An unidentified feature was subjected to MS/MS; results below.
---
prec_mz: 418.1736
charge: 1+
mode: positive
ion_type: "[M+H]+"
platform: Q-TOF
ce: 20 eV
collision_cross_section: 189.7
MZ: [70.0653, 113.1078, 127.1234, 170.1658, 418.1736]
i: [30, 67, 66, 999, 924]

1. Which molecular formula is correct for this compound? C17H23ClF3N7
2. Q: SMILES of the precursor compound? CN1CCN(C)CCN(Cc2nnnn2-c2ccc(Cl)cc2C(F)(F)F)CC1
